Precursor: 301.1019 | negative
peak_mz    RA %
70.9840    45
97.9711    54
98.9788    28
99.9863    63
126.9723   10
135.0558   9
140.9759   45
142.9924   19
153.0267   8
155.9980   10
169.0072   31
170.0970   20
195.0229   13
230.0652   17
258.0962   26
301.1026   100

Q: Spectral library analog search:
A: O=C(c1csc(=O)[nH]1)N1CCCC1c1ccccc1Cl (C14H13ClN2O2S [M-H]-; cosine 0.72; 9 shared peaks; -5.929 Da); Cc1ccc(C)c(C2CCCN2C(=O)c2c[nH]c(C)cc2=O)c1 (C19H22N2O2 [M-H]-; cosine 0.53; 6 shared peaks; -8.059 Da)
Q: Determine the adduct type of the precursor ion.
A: [M-H]-
Q: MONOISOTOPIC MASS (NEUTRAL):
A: 302.1089
Q: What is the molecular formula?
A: C16H18N2O2S
Q: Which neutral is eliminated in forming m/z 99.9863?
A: C13H15NO
Q: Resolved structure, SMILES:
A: Cc1cccc(C2CCCN2C(=O)c2csc(=O)[nH]2)c1C
Q: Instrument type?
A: Bruker timsTOF Pro 2
Q: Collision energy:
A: 40 eV
Q: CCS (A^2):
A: 171.4
